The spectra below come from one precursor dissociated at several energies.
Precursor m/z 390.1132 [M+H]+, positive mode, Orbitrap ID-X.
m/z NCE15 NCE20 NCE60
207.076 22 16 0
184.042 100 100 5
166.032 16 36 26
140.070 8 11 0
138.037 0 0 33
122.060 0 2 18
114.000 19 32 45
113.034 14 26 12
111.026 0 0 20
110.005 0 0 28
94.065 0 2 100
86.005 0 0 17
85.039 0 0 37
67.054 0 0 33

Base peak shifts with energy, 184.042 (C8H10NO2S+) first, then 94.065 (C6H8N+) at the top of the ramp.
fragments	207.076 C10H11N2O3+, 184.042 C8H10NO2S+, 166.032 C8H8NOS+, 140.070 C7H10NO2+, 138.037 C7H8NS+, 122.060 C7H8NO+, 114.000 C4H4NOS+, 113.034 C4H5N2O2+
formula	C18H19N3O5S
smiles	CC=CC1=C(C(=O)O)N2C(=O)C(NC(=O)C(N)c3ccc(O)cc3)C2SC1
name	Cefprozil
